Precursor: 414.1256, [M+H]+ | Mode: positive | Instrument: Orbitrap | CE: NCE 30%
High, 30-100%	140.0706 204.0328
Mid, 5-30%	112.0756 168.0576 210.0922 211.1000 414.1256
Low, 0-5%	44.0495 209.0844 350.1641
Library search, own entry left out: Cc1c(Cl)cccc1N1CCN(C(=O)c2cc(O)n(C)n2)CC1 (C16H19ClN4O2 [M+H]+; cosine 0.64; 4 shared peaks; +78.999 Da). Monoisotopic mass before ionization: 413.1176. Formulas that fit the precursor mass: C18H24ClN3O4S (+1.7 ppm), C17H24F4NO2PS (-4.4 ppm), C19H16F5N3O2 (+5.0 ppm); 99 CHNOPSFCl formulas within 5 ppm. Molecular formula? C18H24ClN3O4S. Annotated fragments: 204.0328 C7H10NO4S+; 168.0576 C9H11ClN+; 140.0706 C7H10NO2+; 112.0756 C6H10NO+. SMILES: Cc1ccc(Cl)cc1N1CCN(S(=O)(=O)CCN2C(=O)CCCC2=O)CC1.
